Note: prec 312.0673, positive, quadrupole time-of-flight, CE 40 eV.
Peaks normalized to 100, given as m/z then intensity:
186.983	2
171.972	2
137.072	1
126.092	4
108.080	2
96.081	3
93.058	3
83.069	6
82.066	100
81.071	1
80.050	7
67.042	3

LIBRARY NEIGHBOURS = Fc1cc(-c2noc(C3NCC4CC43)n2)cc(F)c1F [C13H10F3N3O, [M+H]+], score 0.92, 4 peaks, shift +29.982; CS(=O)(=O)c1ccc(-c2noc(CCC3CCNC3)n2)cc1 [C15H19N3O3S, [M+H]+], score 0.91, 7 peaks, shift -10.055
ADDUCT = [M+H]+
CANDIDATE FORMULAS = C14H15Cl2N3O (+2.6 ppm), C7H17ClF2N3O4P (-4.2 ppm), C7H16F3N3O3S2 (+4.8 ppm), C7H16F2NO8P (+6.0 ppm), C10H7F2N7O3 (+7.0 ppm); 66 CHNOPSFCl formulas within 10 ppm
FORMULA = C14H15Cl2N3O
FRAGMENTS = 96.081 C6H10N+; 82.066 C5H8N+; 67.042 C4H5N+
SMILES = Clc1ccc(-c2noc(CCC3CCNC3)n2)cc1Cl
